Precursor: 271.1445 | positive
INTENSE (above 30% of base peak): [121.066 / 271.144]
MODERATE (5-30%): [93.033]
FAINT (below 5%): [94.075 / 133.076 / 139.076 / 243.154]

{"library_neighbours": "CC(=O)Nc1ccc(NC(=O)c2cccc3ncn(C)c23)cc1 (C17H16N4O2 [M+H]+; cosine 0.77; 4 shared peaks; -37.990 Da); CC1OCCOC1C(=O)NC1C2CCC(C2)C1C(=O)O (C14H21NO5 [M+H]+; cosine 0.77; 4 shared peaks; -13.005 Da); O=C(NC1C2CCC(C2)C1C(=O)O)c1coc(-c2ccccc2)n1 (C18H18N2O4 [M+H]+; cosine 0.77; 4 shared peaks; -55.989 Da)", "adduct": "[M+H-H2O]+", "candidate_formulas": "C16H20N2O3 (+1.4 ppm), C14H25O4P (-4.4 ppm), C14H19F3N2O (+9.9 ppm); 20 CHNOPSFCl formulas within 10 ppm", "formula": "C16H20N2O3", "rdbe": "8", "smiles": "C1C2CCC1C(C(=O)O)C2NC(=O)c1cccc(CC)n1", "instrument": "Bruker timsTOF Pro 2", "collision_energy": "20 eV", "ccs": "161.7"}
